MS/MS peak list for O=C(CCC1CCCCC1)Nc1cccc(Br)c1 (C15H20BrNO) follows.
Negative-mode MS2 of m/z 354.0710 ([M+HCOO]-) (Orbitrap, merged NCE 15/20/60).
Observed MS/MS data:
major [>30%] | 78.918 [Br-]; 308.065 [C15H19BrNO-]
moderate [5-30%] | 44.998; 169.960
